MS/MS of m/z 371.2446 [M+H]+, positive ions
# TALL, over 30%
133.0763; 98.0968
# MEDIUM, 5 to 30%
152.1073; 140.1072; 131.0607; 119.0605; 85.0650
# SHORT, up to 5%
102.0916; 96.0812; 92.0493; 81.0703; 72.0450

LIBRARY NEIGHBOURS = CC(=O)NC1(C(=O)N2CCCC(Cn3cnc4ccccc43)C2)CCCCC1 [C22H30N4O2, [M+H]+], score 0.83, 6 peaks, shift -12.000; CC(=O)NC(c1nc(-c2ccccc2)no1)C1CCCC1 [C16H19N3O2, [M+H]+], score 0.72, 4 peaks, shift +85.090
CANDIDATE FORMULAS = C21H30N4O2 (+1.2 ppm), C13H34N6O4S (+3.0 ppm), C16H36FN2O4P (-6.3 ppm), C14H35FN6S2 (+6.6 ppm); 36 CHNOPSFCl formulas within 10 ppm
FORMULA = C21H30N4O2
SMILES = CC(C)CC(=O)NCCC(=O)N1CCCC(Cn2cnc3ccccc32)C1
INSTRUMENT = Bruker timsTOF Pro 2
COLLISION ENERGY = 60 eV
CCS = 189.2
